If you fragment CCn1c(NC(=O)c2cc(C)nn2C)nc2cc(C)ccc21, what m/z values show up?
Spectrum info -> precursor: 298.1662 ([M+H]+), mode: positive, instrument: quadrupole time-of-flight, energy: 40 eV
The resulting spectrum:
97.0765[39] (C5H9N2+)|123.0560[100] (C6H7N2O+)|146.0719[4] (C8H8N3+)|173.0588[3] (C9H7N3O+)|
174.0669[70] (C9H8N3O+)|202.0982[94] (C11H12N3O+)
CCS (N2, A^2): 174.9
